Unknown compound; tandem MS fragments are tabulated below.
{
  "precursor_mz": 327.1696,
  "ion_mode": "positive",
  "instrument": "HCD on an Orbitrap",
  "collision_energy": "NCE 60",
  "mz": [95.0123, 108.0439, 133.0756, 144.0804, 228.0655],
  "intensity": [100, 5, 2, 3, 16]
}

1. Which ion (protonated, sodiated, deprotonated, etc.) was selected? [M+H]+
2. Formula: C19H22N2O3
3. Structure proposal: CN(C(=O)c1ccco1)c1ccccc1C(=O)NC1CCCCC1
